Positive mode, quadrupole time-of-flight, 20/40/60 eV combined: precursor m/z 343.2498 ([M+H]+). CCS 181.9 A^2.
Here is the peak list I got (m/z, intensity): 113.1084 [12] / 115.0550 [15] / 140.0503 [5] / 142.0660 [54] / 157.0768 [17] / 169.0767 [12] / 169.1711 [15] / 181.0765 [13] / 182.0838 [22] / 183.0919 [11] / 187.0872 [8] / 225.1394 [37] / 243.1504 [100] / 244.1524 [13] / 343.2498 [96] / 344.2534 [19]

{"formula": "C20H30N4O", "smiles": "CC(C)C(CNc1nc2ccccc2cc1CO)N1CCN(C)CC1"}
